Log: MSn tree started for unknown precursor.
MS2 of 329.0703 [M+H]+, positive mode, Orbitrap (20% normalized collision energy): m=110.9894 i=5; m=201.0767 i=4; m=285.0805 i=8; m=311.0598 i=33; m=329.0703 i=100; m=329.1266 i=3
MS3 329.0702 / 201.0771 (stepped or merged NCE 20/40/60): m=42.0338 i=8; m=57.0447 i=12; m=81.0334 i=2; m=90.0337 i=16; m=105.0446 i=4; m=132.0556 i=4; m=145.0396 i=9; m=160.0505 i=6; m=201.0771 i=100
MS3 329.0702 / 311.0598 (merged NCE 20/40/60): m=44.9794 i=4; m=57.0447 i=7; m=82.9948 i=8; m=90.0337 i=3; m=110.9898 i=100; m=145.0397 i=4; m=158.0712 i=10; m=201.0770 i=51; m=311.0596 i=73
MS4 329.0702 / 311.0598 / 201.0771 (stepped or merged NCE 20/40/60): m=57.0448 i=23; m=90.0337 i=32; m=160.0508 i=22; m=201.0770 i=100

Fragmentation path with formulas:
C15H13N4O3S+, minus C5H4O2S gives C10H9N4O+
C15H13N4O3S+, minus H2O gives C15H11N4O2S+, minus C5H2OS gives C10H9N4O+
1. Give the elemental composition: C15H12N4O3S
2. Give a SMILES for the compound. Cc1nc(-c2cccc(NC(=O)c3ccc(C(=O)O)s3)c2)n[nH]1
